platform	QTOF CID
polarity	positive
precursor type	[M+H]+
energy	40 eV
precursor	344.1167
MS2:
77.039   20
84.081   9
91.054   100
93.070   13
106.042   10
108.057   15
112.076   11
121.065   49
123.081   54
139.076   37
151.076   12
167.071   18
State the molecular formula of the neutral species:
C15H21NO6S
Identify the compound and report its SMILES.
COc1cc(S(=O)(=O)N2CCC(C(=O)O)CC2)c(OC)cc1C
